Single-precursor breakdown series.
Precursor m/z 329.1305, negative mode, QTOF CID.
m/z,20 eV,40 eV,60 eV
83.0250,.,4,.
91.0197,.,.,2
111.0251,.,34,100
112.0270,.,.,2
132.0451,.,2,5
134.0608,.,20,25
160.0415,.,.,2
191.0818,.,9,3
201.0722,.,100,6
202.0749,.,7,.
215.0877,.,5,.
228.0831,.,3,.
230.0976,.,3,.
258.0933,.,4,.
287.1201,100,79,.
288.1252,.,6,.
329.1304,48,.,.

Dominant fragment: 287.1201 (C16H16FN2O2-) at low energy, 111.0251 (C6H4FO-) at high energy.
ADDUCT	[M-H]-
FRAGMENTS	287.1201 C16H16FN2O2-, 201.0722 C13H10FO-, 134.0608 C8H8NO-, 111.0251 C6H4FO-
FORMULA	C18H19FN2O3
SMILES	CC(=O)NCC(=O)NCc1ccc(Oc2ccc(F)cc2)c(C)c1
